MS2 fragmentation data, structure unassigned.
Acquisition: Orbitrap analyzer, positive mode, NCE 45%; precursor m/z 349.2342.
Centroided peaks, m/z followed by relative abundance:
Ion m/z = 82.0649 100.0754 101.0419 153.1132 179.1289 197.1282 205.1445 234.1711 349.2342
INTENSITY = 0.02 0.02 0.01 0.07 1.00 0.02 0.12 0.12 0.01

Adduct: [M+H]+
Formula: C17H28N6O2
Smiles: C1CN(c2nc(C)cc(N(C)C)n2)CCN1CC(=O)N1CCOCC1
